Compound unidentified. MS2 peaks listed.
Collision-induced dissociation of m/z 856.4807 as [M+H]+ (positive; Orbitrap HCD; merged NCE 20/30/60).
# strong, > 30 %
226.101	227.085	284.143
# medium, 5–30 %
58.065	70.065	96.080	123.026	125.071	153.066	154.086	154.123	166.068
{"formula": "C36H65N13O9S", "smiles": "C(CCC(=O)NCCCOCCOCCOCCCNC(=O)CCCCCNC(=O)CNC(=O)C(CCCN=C(N)N)NC(=O)CN=[N+]=[N-])CC1SCC2NC(=O)NC21"}
